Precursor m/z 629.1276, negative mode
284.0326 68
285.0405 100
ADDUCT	[M+Cl]-
FORMULA	C27H30O15
RDBE	13
CLASS	Flavonoid glycosides
NP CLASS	Shikimates and Phenylpropanoids / Flavonoids / Flavones
GROUPS	phenol, alcohol, glycoside, benzene ring
SMILES	CC1OC(OC2C(Oc3cc(O)c4c(=O)cc(-c5ccc(O)c(O)c5)oc4c3)OC(CO)C(O)C2O)C(O)C(O)C1O
NAME	Lonicerin
REPORTED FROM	Cynara cardunculus, Mentha x piperita, Lonicera japonica, Trachycarpus fortunei, among others
INSTRUMENT	Orbitrap ID-X
COLLISION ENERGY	NCE 60
